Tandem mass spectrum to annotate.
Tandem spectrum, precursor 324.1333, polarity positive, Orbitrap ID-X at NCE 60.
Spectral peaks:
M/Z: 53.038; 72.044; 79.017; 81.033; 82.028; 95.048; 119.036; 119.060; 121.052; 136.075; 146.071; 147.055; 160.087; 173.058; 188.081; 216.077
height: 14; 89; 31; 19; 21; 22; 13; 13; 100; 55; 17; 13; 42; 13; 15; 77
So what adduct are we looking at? [M+H]+. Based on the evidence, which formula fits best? C18H17N3O3. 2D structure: Cc1ccccc1OCc1ccc(-c2nc(C#N)c(N(C)C)o2)o1.
